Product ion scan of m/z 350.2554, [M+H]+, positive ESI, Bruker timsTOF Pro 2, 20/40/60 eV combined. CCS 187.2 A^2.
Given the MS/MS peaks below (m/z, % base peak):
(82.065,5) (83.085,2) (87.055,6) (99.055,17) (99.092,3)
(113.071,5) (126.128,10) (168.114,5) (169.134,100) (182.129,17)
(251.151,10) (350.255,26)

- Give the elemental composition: C18H31N5O2
- Compound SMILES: Cc1cc(CN2CCN(C(=O)NCCN3CCCC(C)C3)CC2)no1
- What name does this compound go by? 4-[(5-methyl-1,2-oxazol-3-yl)methyl]-N-[2-(3-methylpiperidin-1-yl)ethyl]piperazine-1-carboxamide
